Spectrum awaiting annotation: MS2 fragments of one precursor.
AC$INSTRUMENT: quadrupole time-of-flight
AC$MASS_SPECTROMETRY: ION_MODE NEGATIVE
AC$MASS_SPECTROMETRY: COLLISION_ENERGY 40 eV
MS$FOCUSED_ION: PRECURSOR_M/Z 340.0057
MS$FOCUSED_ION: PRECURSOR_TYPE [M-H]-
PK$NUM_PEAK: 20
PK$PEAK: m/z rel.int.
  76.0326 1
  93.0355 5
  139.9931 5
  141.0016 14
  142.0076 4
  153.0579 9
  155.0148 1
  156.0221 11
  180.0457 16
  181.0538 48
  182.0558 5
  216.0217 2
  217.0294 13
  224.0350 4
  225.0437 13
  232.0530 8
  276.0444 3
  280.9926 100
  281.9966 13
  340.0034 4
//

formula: C14H12ClNO5S
smiles: COc1ccc(Cl)c(NS(=O)(=O)c2ccc(C(=O)O)cc2)c1
